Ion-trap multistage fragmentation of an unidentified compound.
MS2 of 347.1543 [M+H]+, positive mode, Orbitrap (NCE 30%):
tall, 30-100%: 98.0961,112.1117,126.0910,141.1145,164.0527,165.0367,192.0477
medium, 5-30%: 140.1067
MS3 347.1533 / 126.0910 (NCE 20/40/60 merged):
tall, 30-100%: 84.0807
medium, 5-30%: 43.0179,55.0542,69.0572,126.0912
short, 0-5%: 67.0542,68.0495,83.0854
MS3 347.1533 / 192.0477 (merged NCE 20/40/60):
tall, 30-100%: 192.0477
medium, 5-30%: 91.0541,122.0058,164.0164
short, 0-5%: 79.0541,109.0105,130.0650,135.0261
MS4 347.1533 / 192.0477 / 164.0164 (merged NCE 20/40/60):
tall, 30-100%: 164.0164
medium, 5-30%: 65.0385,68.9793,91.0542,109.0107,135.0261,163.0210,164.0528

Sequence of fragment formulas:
C17H23N4O2S+, minus C10H11N3OS gives C7H12NO+
formula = C17H22N4O2S
smiles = C1CC(C)CCN1C(=O)Cn1nnc2sc3c(c2c1=O)CCCC3
